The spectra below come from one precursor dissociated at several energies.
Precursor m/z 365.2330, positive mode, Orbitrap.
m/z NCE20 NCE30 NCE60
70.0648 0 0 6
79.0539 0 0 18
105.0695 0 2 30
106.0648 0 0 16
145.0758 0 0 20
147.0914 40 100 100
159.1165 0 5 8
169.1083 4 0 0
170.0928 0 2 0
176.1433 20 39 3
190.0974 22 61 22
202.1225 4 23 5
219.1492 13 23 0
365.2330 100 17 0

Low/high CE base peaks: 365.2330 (C22H29N4O+) / 147.0914 (C9H11N2+).
1. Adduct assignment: [M+H]+
2. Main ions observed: 219.1492 C13H19N2O+, 202.1225 C13H16NO+, 190.0974 C10H12N3O+, 176.1433 C12H18N+, 147.0914 C9H11N2+, 145.0758 C9H9N2+, 106.0648 C7H8N+, 105.0695 C8H9+
3. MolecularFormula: C22H28N4O
4. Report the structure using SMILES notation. C1CCN(C(=O)NC2CCCc3nc(C)ncc32)C1Cc1ccc(C)cc1
